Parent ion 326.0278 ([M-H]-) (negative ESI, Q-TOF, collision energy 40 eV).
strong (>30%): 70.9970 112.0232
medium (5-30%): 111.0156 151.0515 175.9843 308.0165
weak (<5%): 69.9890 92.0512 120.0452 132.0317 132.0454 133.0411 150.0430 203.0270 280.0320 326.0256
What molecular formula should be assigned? C12H13N3O4S2. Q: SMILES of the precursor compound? Cc1nc(C)c(S(=O)(=O)Nc2cccc([N+](=O)[O-])c2C)s1.
